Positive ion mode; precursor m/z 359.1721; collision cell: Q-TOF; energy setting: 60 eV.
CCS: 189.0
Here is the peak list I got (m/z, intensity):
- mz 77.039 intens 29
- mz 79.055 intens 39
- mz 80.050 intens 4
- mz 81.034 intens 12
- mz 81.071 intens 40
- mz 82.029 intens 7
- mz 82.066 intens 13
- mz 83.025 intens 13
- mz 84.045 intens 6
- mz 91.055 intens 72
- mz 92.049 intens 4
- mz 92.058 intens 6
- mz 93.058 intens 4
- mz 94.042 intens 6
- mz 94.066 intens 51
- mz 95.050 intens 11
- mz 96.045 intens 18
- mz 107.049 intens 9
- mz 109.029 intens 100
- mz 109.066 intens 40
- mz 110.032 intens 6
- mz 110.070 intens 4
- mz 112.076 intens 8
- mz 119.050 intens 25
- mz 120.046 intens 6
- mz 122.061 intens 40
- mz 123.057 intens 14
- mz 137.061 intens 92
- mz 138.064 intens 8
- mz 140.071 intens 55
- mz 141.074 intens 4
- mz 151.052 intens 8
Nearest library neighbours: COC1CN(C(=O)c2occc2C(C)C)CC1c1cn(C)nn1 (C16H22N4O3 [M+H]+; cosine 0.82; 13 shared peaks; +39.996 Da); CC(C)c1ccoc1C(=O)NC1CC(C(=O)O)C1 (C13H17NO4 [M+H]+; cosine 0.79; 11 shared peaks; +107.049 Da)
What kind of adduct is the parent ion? [M+H]+
Elemental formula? C18H22N4O4
Product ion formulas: 137.061 C8H9O2+; 94.066 C6H8N+; 91.055 C7H7+
Rings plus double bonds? 10
Write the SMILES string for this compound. Cc1noc(C2CC(=O)N(C3CN(C(=O)c4occc4C(C)C)C3)C2)n1
Known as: 4-(3-methyl-1,2,4-oxadiazol-5-yl)-1-{1-[3-(propan-2-yl)furan-2-carbonyl]azetidin-3-yl}pyrrolidin-2-one
